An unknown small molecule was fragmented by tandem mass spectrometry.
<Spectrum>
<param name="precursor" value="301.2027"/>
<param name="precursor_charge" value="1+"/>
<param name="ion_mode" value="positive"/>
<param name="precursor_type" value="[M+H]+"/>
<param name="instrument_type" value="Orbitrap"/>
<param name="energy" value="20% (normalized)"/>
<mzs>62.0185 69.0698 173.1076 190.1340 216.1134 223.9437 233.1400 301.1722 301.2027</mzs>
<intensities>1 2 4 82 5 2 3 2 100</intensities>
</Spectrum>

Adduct [M+H]+ -> M = 301.2027 - 1.0073 = 300.1954 Da
At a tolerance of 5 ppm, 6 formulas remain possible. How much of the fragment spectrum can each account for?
C9H26ClFN8 +0.4 ppm, 5%
C17H24N4O +1.4 ppm, 97%
C17H32S2 +2.9 ppm, 6%
m/z 190.1340 fits C17H24N4O (as C11H16N3+) and rules out C17H32S2.
With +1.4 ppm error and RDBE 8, C17H24N4O fits the fragments better than the alternatives.
Fragment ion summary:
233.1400 C12H17N4O+, loss of C5H8
216.1134 C12H14N3O+, loss of C5H11N
190.1340 C11H16N3+, loss of C6H9NO
173.1076 C11H13N2+, loss of C6H12N2O
Fragment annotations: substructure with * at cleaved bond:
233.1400 *NC(=O)N1Cc2cccnc2N2CCCC2C1
216.1134 *C(=O)N1Cc2cccnc2N2CCCC2C1
190.1340 *N1Cc2cccnc2N2CCCC2C1
173.1076 *Cc1cccnc1N1CCCC1C*
The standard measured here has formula C17H24N4O and structure n1cccc2c1N1CCCC1CN(C(=O)NC(C)C1CC1)C2.
